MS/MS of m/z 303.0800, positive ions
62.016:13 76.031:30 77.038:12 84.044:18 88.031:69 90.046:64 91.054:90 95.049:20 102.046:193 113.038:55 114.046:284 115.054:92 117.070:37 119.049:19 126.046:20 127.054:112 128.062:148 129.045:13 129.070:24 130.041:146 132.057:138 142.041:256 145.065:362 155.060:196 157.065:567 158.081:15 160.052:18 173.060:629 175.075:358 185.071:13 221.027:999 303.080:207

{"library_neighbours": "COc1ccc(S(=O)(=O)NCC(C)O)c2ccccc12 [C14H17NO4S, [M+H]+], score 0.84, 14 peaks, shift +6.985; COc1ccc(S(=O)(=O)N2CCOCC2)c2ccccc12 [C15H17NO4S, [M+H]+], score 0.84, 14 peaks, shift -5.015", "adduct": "[M+H]+", "formula": "C15H14N2O3S", "precursor_ion": "C15H15N2O3S+", "fragments": "221.027 C11H9O3S+; 157.065 C11H9O+; 145.065 C10H9O+; 142.041 C10H6O+; 128.062 C10H8+; 127.054 C10H7+; 115.054 C9H7+; 114.046 C9H6+", "smiles": "COc1ccc(S(=O)(=O)n2cnc(C)c2)c2ccccc12", "instrument": "Orbitrap ID-X, MSn scans merged into one pseudo-MS2", "collision_energy": "NCE 15/20/40/60 merged"}
